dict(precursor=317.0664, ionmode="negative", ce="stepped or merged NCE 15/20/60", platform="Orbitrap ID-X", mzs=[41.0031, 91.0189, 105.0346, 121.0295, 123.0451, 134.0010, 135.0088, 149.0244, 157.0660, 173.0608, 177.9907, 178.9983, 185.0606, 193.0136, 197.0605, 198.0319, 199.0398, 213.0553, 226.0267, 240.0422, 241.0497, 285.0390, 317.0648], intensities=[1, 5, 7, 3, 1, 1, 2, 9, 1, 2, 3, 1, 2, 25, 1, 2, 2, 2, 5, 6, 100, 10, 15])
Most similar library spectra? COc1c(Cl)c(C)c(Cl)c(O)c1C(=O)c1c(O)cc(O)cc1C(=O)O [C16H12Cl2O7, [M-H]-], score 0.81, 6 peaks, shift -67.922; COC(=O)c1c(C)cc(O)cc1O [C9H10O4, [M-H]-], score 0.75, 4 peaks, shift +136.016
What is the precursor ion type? [M-H]-
Give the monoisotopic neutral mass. 318.0740
Which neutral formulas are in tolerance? C16H14O7 (-0.9 ppm), C10H15FN6OS2 (+1.2 ppm), C13H14F3N2O2P (-2.6 ppm), C10H20Cl2N2O5 (-3.9 ppm), C8H20FN4O2PS2 (-3.9 ppm); 42 CHNOPSFCl formulas within 5 ppm
What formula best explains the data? C16H14O7
Identify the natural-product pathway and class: Polyketides > Aromatic polyketides
Groups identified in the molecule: ester, ketone, phenol, methoxy, benzene ring
SMILES: COC(=O)c1cc(O)cc(O)c1C(=O)c1c(O)cc(C)cc1O
Known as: methyl 2-(2,6-dihydroxy-4-methylbenzoyl)-3,5-dihydroxybenzoate
